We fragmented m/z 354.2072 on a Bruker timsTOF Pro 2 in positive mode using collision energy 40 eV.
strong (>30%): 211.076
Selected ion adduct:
[M+H]+
Anyone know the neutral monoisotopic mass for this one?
353.1991
Deduce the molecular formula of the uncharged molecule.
C22H27NO3
Note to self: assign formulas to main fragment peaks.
211.076 C14H11O2+
DBE:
10
Give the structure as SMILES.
CCCC1(CO)CCN(C(=O)c2ccccc2Oc2cccc(C)c2)C1
Record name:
{1-[2-(3-methylphenoxy)benzoyl]-3-propylpyrrolidin-3-yl}methanol
